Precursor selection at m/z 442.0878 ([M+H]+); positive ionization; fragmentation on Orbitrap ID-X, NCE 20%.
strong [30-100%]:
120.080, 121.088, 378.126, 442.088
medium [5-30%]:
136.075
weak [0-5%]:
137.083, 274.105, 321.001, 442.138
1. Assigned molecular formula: C21H19N3O4S2
2. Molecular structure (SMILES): Cc1ccc(C)c(NS(=O)(=O)c2ccc(NC3=NS(=O)(=O)c4ccccc43)cc2)c1
